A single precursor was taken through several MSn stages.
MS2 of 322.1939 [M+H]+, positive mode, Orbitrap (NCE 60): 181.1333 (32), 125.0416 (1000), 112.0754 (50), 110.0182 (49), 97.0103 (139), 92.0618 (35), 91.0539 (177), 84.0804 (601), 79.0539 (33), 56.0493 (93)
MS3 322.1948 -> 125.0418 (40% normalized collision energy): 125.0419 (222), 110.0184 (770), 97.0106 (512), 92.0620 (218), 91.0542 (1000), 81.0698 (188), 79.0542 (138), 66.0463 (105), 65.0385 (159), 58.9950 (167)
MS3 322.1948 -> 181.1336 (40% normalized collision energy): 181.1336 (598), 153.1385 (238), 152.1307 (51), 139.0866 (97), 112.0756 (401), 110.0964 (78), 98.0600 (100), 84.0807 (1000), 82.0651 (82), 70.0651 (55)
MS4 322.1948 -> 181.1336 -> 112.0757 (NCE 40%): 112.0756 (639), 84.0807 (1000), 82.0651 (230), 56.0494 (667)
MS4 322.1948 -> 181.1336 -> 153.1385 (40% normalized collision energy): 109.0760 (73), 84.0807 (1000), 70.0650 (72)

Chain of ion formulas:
C17H28N3OS+ -(C10H19N3O)-> C7H9S+
C17H28N3OS+ -(C7H11NS)-> C10H17N2O+ -(C4H7N)-> C6H10NO+
C17H28N3OS+ -(C7H11NS)-> C10H17N2O+ -(CO)-> C9H17N2+
FORMULA	C17H27N3OS
SMILES	CCc1ccc(CNC(=O)N2CCCC(N3CCCC3)C2)s1
